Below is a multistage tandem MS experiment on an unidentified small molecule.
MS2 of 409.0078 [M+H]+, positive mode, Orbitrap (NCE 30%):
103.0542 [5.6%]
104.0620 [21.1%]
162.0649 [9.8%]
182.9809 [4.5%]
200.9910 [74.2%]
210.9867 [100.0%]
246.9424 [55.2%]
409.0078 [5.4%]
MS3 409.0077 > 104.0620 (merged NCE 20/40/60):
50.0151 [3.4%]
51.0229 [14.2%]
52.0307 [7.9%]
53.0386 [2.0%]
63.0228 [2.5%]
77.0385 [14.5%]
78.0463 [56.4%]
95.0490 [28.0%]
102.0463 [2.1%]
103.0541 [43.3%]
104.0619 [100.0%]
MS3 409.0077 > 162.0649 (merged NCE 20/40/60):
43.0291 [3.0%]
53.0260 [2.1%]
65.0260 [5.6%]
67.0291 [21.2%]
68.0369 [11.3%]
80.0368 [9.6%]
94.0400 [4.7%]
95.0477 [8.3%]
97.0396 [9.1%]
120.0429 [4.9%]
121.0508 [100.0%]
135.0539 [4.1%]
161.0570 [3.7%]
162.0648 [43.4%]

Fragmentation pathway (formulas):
C14H14BrN6O2S+ -(C6H6BrN6O2S)-> C8H8+
C14H14BrN6O2S+ -(C8H8BrO2S)-> C6H6N6+
FORMULA	C14H13BrN6O2S
SMILES	CCc1cc(S(=O)(=O)Nc2ncnn2-c2ncccn2)ccc1Br
